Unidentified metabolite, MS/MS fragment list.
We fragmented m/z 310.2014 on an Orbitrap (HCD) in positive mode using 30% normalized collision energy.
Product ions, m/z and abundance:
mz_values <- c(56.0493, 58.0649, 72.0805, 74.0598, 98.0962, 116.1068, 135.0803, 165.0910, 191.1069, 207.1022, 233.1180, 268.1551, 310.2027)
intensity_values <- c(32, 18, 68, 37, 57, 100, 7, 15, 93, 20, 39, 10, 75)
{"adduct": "[M+H]+", "neutral_mass": "309.1940", "precursor_ion": "C17H28NO4+", "fragments": "233.1180 C14H17O3+; 207.1022 C12H15O3+; 191.1069 C12H15O2+; 116.1068 C6H14NO+; 98.0962 C6H12N+; 74.0598 C3H8NO+; 72.0805 C4H10N+; 56.0493 C3H6N+", "formula": "C17H27NO4", "rdbe": "5", "name": "Metipranolol", "smiles": "CC(=O)Oc1c(C)cc(OCC(O)CNC(C)C)c(C)c1C"}
